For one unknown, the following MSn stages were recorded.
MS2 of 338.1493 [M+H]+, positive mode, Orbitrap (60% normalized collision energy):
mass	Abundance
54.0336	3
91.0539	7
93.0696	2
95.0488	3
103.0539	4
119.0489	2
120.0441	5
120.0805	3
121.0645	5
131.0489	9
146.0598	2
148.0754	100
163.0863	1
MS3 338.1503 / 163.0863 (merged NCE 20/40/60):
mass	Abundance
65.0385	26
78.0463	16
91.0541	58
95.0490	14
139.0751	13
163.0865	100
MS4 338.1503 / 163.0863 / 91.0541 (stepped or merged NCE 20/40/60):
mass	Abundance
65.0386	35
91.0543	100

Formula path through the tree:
C19H20N3O3+, minus C10H9NO2 gives C9H11N2O+, minus C2H4N2O gives C7H7+
{"formula": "C19H19N3O3", "smiles": "COc1cc(-c2noc(C3NCCOc4ccccc43)n2)ccc1C"}
